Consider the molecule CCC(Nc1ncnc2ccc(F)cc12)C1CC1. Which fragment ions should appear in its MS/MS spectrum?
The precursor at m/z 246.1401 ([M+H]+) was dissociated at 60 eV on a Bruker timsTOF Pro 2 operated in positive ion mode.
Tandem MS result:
# big peaks [>30%]
148.0330 147.0360 120.0248 100.0185
# mid-size peaks [5-30%]
176.0623 164.0618 137.0515 110.0403
# small peaks [<5%]
149.0514 99.0104 93.0138 83.0297
